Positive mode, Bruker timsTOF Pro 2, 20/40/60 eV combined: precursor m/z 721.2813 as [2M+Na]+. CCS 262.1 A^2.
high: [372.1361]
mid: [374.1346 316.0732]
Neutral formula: C17H23N3O3S
Proposed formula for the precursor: C34H46N6NaO6S2+
Count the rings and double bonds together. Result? 8
